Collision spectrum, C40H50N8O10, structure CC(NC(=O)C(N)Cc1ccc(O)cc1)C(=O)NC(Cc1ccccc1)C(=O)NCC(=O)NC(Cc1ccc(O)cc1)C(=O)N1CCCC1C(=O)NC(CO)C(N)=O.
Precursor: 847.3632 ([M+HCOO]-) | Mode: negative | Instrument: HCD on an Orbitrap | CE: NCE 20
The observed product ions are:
[233.0926,8%]  [250.1201,8%]  [380.1632,8%]  [437.1813,33%]  [771.3456,100%]  [783.3437,24%]  [801.3553,93%]
